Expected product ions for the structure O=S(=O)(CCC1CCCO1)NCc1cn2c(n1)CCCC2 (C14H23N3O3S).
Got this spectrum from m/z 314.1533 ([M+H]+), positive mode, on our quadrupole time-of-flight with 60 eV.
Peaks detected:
80.0499|4 82.0652|3 91.0547|3 93.0585|3(C6H7N+) 94.0556|14 107.0613|11(C6H7N2+) 108.0813|7 118.0660|5(C8H8N+) 119.0636|3 120.0690|13(C7H8N2+) 133.0763|2(C8H9N2+) 135.0925|100(C8H11N2+)
